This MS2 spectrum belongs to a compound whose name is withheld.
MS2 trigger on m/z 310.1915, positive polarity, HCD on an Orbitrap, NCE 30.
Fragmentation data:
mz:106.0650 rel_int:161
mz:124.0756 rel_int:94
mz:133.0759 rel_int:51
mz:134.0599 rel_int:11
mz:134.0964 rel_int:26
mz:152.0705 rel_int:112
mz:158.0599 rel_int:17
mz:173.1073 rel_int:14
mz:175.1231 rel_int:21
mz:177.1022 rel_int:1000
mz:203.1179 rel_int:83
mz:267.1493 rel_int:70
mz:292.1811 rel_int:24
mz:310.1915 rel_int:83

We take [M+H]+, so the intact neutral weighs 310.1915 - 1.0073 = 309.1842 Da.
7 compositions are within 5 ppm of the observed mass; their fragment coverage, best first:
C19H23N3O +0.4 ppm, 93%
C16H24FN3O2 -3.3 ppm, 93%
C9H21F2N9O +1.7 ppm, 79%
C17H28NO2P -5.0 ppm, 24%
C11H25ClFN7 -0.6 ppm, 4%
Rather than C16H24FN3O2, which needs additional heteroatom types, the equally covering C19H23N3O is selected (+0.4 ppm, RDBE 10).
Product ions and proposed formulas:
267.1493 C17H19N2O+, loss of C2H5N
203.1179 C12H15N2O+, loss of C7H9N
177.1022 C10H13N2O+, loss of C9H11N
133.0759 C8H9N2+, loss of C11H15NO
106.0650 C7H8N+, loss of C12H16N2O
Product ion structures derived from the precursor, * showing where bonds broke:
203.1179 *C(=O)N1CCN(c2cccc(C)c2)CC1
106.0650 *c1ncccc1CC
Hence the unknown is C1CN(C(=O)c2ncccc2CC)CCN1c1cccc(C)c1, corresponding to C19H23N3O.
